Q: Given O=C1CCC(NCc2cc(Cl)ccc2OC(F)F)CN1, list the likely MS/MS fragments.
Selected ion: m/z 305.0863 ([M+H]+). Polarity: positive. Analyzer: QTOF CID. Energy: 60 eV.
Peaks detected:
mz_values = [77.0389,78.0467,83.0296,89.0386,107.0297,108.0371,113.0160,116.9904,123.0002,125.0153,141.0107,143.0064]
intensity_values = [10,2,6,2,41,29,8,19,3,4,27,100]
annotation = ["C6H5+","","","C7H5+","","","","","","C7H6Cl+","C7H6ClO+",""]
